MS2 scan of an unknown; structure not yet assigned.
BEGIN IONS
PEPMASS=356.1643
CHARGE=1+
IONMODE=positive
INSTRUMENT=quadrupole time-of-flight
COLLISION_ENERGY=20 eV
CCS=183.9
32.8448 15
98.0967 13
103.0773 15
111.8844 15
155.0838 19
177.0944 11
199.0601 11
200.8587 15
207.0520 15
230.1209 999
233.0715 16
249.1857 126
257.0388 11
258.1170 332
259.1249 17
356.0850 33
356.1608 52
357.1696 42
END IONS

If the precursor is [M+H]+, then M = 356.1643 - 1.0073 = 355.1570 Da.
Formula: C16H25N3O4S, +1.3 ppm, RDBE 6 (one of 56 candidates at 10 ppm).
Observed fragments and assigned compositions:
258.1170 C12H20NO3S+, loss of C4H6N2O
230.1209 C11H20NO2S+, loss of C5H6N2O2
Rough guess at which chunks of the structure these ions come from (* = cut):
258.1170 *C(=O)C(C)SCC(=O)N1CCC(C)C(OC)C1
230.1209 *C(C)SCC(=O)N1CCC(C)C(OC)C1
Hence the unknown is C1CC(C)C(OC)CN1C(=O)CSC(C)C(=O)Nc1cc(C)on1, corresponding to C16H25N3O4S.
